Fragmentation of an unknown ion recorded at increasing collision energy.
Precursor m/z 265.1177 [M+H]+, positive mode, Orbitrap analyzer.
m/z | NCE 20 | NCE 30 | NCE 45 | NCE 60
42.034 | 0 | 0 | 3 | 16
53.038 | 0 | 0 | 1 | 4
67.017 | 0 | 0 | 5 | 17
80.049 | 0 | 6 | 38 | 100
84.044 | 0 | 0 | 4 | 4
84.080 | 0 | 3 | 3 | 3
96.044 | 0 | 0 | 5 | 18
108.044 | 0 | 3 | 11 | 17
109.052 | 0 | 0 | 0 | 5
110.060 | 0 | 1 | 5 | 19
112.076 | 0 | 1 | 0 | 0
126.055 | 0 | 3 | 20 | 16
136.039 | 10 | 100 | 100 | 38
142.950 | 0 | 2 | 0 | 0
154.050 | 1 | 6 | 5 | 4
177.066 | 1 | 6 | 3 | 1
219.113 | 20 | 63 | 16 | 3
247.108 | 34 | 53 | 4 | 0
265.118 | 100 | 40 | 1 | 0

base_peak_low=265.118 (C13H17N2O4+); base_peak_high=80.049 (C5H6N+)
{"formula": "C13H16N2O4", "smiles": "Cn1ccc(C(=O)N2CCCC(C(=O)O)C2)cc1=O"}
